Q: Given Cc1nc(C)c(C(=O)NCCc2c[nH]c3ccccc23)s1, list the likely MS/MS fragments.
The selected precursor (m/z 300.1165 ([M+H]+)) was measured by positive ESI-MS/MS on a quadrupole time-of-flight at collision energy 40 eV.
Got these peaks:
70.996, 9%
73.012, 13%
112.022, 35%
114.038, 58%
140.017, 100%
144.081, 47%
157.044, 22%
169.044, 14%
